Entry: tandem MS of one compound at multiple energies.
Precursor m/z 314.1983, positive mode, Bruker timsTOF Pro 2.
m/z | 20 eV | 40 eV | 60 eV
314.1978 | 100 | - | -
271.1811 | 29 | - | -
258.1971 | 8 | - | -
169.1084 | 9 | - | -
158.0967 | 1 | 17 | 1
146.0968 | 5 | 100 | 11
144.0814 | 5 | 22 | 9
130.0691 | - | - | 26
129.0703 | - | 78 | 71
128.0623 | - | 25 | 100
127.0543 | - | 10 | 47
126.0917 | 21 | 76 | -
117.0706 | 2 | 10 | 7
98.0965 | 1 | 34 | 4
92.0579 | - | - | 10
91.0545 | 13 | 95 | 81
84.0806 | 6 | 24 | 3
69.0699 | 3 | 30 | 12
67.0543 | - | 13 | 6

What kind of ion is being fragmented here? [M+H]+. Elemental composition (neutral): C17H23N5O. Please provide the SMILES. O=C(Cn1nnnc1CCCc1ccccc1)NCC1CCC1.
